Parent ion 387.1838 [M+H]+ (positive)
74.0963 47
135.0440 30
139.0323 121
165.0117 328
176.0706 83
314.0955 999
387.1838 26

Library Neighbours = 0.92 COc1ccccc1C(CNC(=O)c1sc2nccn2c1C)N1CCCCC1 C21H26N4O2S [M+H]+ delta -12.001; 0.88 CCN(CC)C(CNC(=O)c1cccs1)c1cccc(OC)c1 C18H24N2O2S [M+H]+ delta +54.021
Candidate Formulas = C15H27ClN8S (-0.7 ppm), C20H26N4O2S (-2.9 ppm), C20H31FO2S2 (+4.1 ppm), C15H29F2N2O5P (-4.4 ppm), C13H26N10S2 (-4.7 ppm); 47 CHNOPSFCl formulas within 5 ppm
Formula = C20H26N4O2S
Fragments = 314.0955 C16H16N3O2S+, 165.0117 C7H5N2OS+, 139.0323 C6H7N2S+
Smiles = CCN(CC)C(CNC(=O)c1sc2nccn2c1C)c1cccc(OC)c1
Name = N-[2-(diethylamino)-2-(3-methoxyphenyl)ethyl]-3-methylimidazo[2,1-b][1,3]thiazole-2-carboxamide
Instrument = Orbitrap ID-X
Collision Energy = NCE 20%
